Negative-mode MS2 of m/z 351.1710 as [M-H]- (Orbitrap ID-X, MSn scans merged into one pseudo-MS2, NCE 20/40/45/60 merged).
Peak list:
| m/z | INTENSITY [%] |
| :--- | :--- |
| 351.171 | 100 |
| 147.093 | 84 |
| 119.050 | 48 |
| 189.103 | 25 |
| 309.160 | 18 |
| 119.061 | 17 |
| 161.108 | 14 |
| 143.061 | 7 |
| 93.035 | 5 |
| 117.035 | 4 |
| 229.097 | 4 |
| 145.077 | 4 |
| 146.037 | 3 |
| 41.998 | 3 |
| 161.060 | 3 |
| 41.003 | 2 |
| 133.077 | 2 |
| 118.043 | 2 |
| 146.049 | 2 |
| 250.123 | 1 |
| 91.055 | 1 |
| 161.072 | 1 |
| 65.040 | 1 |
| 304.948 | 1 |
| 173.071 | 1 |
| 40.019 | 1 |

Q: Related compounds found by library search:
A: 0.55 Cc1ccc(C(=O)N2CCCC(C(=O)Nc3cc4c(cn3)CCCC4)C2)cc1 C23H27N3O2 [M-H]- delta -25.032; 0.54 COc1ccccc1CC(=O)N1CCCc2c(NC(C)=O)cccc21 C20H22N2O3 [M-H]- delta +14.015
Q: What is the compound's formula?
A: C21H24N2O3
Q: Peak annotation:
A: 309.160 C19H21N2O2-; 189.103 C11H13N2O-; 161.108 C10H13N2-; 147.093 C9H11N2-; 143.061 C9H7N2-; 119.061 C7H7N2-; 119.050 C8H7O-; 93.035 C6H5O-
Q: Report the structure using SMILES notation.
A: COc1ccc(CCC(=O)Nc2ccc3c(c2)N(C(C)=O)CCC3)cc1
